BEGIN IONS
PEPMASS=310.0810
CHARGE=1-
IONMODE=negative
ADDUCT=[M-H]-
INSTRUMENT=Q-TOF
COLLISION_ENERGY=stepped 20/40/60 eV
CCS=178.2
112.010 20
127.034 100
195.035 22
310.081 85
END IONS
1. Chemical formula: C12H17N5OS2
2. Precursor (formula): C12H16N5OS2-
3. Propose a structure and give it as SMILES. CN(Cc1cscn1)C(=O)Nc1nnc(C(C)(C)C)s1
4. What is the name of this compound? 1-(5-tert-butyl-1,3,4-thiadiazol-2-yl)-3-methyl-3-[(1,3-thiazol-4-yl)methyl]urea
